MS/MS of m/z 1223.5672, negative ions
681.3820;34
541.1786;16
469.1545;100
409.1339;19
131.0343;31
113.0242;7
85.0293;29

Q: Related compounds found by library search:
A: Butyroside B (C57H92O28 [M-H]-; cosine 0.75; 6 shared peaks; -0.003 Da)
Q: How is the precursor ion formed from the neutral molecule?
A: [M-H]-
Q: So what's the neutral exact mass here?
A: 1224.5775
Q: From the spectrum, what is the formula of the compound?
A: C57H92O28
Q: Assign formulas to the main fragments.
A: 469.1545 C18H29O14-; 131.0343 C5H7O4-; 85.0293 C4H5O2-
Q: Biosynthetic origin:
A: Terpenoids; Triterpenoids
Q: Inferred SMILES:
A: CC1OC(OC2C(OC(=O)C34CCC(C)(C)CC3C3=CCC5C6(C)CC(O)C(OC7OC(CO)C(O)C(O)C7O)C(CO)(CO)C6CCC5(C)C3(C)CC4O)OCC(O)C2O)C(O)C(O)C1OC1OCC(O)C(OC2OCC(O)(CO)C2O)C1O
Q: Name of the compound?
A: Platycodin D
Q: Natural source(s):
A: Platycodon grandiflorus
Q: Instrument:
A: Orbitrap ID-X, MSn scans merged into one pseudo-MS2
Q: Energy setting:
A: stepped or merged NCE 20/30/40/60
